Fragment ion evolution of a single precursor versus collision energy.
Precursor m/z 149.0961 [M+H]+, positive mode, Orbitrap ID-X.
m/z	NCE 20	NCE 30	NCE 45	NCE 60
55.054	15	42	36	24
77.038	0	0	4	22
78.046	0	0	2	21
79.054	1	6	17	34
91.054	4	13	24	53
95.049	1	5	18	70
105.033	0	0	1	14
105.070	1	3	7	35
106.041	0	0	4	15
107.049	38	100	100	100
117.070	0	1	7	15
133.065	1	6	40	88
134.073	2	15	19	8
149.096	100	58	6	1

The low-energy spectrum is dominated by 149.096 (C10H13O+), the high-energy spectrum by 107.049 (C7H7O+).
Q: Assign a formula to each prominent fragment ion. 134.073 C9H10O+; 133.065 C9H9O+; 117.070 C9H9+; 107.049 C7H7O+; 106.041 C7H6O+; 105.070 C8H9+; 105.033 C7H5O+; 91.054 C7H7+
Write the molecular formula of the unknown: C10H12O
Class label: Tropones
Compound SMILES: CC(C)c1cccc(=O)cc1
What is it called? Nezukone
